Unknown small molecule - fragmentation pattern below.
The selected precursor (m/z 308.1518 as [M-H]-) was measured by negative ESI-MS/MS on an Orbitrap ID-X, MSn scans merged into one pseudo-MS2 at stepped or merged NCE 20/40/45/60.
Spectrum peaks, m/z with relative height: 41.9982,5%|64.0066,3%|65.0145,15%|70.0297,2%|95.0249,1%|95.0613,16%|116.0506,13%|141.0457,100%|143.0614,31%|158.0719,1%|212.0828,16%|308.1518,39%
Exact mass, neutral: 309.1590. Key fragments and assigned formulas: 212.0828 C12H10N3O-; 143.0614 C9H7N2-; 141.0457 C9H5N2-; 95.0613 C5H7N2-; 65.0145 C3HN2-. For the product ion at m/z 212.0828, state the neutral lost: C5H8N2. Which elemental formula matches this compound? C17H19N5O. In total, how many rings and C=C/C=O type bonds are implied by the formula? 11. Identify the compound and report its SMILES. Cc1cc(C)nn1CCC(=O)NN=Cc1c[nH]c2ccccc12. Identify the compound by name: 3-(3,5-dimethyl-1H-pyrazol-1-yl)-N'-(1H-indol-3-ylmethylene)propanohydrazide.
